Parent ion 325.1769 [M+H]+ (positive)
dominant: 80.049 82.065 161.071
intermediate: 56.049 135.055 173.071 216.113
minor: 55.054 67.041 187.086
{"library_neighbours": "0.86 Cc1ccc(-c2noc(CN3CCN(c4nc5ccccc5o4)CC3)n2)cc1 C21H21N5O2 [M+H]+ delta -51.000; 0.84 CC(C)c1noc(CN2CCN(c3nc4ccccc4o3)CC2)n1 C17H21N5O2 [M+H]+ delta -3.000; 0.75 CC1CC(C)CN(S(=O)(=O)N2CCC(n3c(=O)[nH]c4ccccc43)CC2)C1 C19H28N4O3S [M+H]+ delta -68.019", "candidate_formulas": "C17H20N6O (-0.7 ppm), C9H22ClFN10 (-1.6 ppm), C14H29O6P (-1.7 ppm); 19 CHNOPSFCl formulas within 5 ppm", "formula": "C17H20N6O", "smiles": "c12nnc(CN3CCN(c4nc5ccccc5o4)CC3)n1CCC2", "instrument": "Orbitrap ID-X", "collision_energy": "NCE 60%"}
